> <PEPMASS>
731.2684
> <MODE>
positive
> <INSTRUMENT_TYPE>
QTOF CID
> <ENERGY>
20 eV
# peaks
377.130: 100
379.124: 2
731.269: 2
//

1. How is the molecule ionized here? [2M+Na]+
2. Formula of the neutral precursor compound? C20H22N2O2S
3. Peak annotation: 377.130 C20H22N2NaO2S+
